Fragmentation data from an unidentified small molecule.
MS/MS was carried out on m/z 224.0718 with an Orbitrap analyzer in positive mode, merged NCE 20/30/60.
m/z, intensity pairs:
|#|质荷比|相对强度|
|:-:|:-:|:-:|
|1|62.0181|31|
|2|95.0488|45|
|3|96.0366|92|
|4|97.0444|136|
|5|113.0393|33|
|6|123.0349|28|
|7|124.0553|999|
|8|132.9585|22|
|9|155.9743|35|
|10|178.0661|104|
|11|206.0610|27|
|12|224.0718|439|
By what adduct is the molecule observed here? [M+H]+
Write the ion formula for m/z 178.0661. C10H9FNO+
Anyone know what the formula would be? C11H10FNO3
Rings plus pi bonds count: 7
Structure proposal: c1c(F)cccc1N1CC(C(=O)O)CC1=O
